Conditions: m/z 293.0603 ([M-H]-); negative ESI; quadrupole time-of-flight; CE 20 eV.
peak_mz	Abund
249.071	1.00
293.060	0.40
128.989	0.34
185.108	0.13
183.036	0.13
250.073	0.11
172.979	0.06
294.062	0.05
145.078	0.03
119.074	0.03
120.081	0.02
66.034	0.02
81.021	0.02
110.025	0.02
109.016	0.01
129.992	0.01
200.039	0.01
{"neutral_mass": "294.0674", "formula": "C13H14N2O4S", "rdbe": "8", "groups": "carboxylic acid, aniline nitrogen, sulfonamide, benzene ring", "smiles": "Cc1ccc(C)c(NS(=O)(=O)c2c[nH]c(C(=O)O)c2)c1"}
